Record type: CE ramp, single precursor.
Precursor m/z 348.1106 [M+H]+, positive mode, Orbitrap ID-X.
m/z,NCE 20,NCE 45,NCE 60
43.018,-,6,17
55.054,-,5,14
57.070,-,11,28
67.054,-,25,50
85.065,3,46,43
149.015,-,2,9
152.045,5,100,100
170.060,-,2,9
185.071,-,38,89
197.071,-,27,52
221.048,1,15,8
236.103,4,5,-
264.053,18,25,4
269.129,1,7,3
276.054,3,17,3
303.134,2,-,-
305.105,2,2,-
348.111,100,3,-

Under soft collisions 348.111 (C17H19ClN3O3+) leads; under hard collisions 152.045 (C6H6N3O2+) leads.
Main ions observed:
276.054 C13H11ClN3O2+, 264.053 C12H11ClN3O2+, 221.048 C11H10ClN2O+, 197.071 C12H9N2O+, 185.071 C11H9N2O+, 152.045 C6H6N3O2+, 85.065 C5H9O+, 67.054 C5H7+
Proposed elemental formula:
C17H18ClN3O3
SMILES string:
O=C1NC2=C(C(=O)N(CC3CCCO3)C2)C(c2ccccc2Cl)N1
